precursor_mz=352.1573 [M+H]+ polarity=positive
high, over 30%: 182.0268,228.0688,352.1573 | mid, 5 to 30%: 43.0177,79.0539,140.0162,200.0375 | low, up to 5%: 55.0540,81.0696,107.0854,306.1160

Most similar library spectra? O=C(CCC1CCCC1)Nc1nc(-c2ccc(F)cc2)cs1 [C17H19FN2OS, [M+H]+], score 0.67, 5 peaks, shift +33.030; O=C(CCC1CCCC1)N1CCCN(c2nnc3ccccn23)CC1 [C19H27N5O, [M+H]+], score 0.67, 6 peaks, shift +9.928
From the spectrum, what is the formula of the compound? C18H25NO4S
Fragment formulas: 228.0688 C10H14NO3S+; 200.0375 C8H10NO3S+; 182.0268 C8H8NO2S+; 79.0539 C6H7+; 43.0177 C2H3O+
In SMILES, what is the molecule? c1(C(=O)OCC)c(NC(=O)CCC2CCCC2)sc(C(C)=O)c1C
Instrument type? Orbitrap ID-X
Energy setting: stepped or merged NCE 20/30/60
